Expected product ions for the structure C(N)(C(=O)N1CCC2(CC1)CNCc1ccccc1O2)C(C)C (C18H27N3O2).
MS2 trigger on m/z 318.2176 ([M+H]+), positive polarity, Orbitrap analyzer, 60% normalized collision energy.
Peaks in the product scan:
mass: 55.054,57.057,72.080,79.054,82.065,84.080,96.080,98.096,107.049,113.107,188.107
Height: 41,3,100,5,13,9,83,11,30,3,3
